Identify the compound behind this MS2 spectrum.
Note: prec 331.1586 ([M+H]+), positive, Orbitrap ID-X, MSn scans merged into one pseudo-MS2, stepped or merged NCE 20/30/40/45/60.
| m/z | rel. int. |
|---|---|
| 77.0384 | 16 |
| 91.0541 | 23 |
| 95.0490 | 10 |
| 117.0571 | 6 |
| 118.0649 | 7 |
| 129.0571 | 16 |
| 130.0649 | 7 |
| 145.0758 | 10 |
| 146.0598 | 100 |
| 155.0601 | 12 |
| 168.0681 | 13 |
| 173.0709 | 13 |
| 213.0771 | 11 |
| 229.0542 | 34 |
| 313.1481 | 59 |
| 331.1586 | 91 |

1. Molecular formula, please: C17H22N4OS
2. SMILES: CCCCCCSc1nnc2c(n1)OC(C)Nc1ccccc1-2
